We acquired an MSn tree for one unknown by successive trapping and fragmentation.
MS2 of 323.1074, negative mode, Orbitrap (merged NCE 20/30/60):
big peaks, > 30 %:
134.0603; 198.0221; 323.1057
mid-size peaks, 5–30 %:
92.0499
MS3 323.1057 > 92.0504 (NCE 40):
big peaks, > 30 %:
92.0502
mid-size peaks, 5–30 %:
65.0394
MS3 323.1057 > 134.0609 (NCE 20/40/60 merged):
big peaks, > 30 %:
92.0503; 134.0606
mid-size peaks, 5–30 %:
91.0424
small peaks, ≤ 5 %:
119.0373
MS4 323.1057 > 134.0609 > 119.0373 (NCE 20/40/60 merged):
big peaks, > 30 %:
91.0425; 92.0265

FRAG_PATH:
C15H19N2O4S- -(C9H13NO4S)-> C6H6N-
ADDUCT	[M-H]-
FORMULA	C15H20N2O4S
CLASS	Organic oxygen compounds > Organooxygen compounds > Carbonyl compounds
SMILES	CC(=O)c1ccc(S(=O)(=O)NC(=O)NC2CCCCC2)cc1
NAME	acetohexamide
